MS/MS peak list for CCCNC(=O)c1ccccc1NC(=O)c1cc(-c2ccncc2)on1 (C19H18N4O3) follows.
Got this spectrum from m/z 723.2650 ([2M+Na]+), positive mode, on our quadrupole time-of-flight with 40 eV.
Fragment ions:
- ABUNDANT [30-100%]: 373.1271 [C19H18N4NaO3+]
- LESS ABUNDANT [5-30%]: 277.0743	114.0552
- LOW ABUNDANCE [0-5%]: 99.0915
